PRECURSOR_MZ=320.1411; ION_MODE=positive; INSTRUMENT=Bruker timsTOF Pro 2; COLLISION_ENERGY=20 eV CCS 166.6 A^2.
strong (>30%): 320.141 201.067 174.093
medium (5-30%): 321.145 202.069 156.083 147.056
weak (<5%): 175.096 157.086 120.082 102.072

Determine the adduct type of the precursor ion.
[M+H]+
Elemental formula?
C16H18FN3O3
Assign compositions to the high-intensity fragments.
174.093 C8H13FNO2+; 156.083 C8H11FNO+; 147.056 C8H7N2O+
Substructure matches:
amide, alcohol, benzene ring, pyrrolidine, pyrimidine
What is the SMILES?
C(CC(=O)N1CC(F)CC1CO)n1cnc2ccccc2c1=O
Compound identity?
3-{3-[(2S,4S)-4-fluoro-2-(hydroxymethyl)pyrrolidin-1-yl]-3-oxopropyl}-3,4-dihydroquinazolin-4-one
